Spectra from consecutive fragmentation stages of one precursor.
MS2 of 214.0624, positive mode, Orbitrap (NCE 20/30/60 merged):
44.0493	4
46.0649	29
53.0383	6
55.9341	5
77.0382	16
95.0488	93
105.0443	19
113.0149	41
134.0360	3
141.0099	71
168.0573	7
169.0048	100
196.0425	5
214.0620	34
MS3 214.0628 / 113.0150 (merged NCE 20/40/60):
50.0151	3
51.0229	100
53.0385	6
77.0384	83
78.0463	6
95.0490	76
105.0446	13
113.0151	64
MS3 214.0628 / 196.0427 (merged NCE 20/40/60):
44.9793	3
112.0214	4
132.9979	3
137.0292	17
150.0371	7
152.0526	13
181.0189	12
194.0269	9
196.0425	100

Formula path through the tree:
C10H13ClNO2+, minus C4H7NO2 gives C6H6Cl+
Q: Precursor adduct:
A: [M+H]+
Q: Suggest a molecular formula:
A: C10H12ClNO2
Q: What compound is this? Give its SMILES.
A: CN(C)C(C(=O)O)c1ccc(Cl)cc1
